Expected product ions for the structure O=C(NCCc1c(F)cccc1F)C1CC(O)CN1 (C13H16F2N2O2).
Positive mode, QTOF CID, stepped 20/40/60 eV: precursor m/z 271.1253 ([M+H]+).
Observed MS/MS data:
Mass|norm. int. (%)
68.050|9
86.061|100
101.039|7
121.045|5
141.052|19
158.079|24
271.126|42
